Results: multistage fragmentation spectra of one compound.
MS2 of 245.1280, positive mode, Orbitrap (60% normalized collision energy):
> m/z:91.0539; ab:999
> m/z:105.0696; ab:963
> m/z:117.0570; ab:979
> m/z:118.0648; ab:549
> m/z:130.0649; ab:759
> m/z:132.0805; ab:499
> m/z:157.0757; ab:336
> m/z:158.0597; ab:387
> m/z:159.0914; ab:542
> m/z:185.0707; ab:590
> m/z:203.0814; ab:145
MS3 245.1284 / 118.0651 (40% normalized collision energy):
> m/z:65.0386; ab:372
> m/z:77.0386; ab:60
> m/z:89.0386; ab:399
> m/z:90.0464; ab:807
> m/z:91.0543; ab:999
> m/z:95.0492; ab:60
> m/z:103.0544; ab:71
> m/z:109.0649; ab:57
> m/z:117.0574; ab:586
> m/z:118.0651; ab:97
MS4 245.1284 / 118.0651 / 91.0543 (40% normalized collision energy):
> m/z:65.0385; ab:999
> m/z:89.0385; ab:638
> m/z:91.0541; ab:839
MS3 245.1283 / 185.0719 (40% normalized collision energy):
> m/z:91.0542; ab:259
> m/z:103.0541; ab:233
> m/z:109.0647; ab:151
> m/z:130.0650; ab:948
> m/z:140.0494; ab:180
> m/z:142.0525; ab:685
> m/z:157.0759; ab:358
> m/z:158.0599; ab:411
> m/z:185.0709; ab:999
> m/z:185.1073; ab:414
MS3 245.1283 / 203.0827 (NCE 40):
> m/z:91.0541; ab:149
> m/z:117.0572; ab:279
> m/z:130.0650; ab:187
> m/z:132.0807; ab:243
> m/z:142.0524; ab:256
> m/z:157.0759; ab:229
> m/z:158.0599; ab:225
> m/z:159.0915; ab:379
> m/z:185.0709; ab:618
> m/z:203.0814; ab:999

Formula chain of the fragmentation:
C14H17N2O2+, minus C3H8O gives C11H9N2O+
C14H17N2O2+, minus C3H6 gives C11H11N2O2+
{"adduct": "[M+H]+", "formula": "C14H16N2O2", "name": "1-(4-methylphenyl)-5-(propan-2-yl)-1H-pyrazole-4-carboxylic acid", "smiles": "Cc1ccc(-n2ncc(C(=O)O)c2C(C)C)cc1"}
